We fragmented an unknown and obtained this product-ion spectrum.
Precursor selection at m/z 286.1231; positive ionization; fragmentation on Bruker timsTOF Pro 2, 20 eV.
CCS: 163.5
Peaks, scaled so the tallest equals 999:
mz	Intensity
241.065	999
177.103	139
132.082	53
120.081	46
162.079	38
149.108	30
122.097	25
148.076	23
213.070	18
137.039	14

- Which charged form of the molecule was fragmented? [M+H]+
- Chemical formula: C12H19N3O3S
- Structure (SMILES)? Cc1cccc(C)c1NC(=O)CNS(=O)(=O)N(C)C
